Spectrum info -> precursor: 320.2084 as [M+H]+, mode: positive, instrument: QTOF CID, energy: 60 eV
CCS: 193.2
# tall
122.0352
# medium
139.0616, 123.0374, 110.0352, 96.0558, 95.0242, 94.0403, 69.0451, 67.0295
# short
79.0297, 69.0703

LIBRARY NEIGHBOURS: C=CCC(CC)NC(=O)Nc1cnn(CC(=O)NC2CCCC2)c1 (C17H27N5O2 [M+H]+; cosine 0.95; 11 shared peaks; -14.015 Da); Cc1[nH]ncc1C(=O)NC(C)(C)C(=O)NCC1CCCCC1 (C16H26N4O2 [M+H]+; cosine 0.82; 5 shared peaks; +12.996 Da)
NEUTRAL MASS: 319.2008
CANDIDATE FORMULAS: C16H25N5O2 (+0.9 ppm), C16H33NOS2 (+2.4 ppm), C13H26FN5O3 (-2.6 ppm), C14H30N3O3P (-4.2 ppm), C11H25F4N5O (+5.0 ppm); 11 CHNOPSFCl formulas within 10 ppm
FORMULA: C16H25N5O2
SMILES: CC(C)=CCNC(=O)Nc1cnn(CC(=O)NC2CCCC2)c1
